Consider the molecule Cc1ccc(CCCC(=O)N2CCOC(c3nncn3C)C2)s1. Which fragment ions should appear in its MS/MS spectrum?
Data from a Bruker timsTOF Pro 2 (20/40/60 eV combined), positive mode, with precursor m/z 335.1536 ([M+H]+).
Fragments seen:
72.045 3 C3H6NO+
84.056 19 C3H6N3+
86.060 13 C4H8NO+
96.056 5 C4H6N3+
97.011 3 C5H5S+
98.072 11 C4H8N3+
105.070 3
111.027 27 C6H7S+
114.067 4 C4H8N3O+
125.042 6 C7H9S+
134.019 2 C8H6S+
139.058 7 C8H11S+
140.067 2
140.082 3 C6H10N3O+
149.042 6 C9H9S+
167.053 17 C9H11OS+
169.109 100 C7H13N4O+
252.107 2 C13H18NO2S+
335.155 66 C16H23N4O2S+
CCS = 172.8
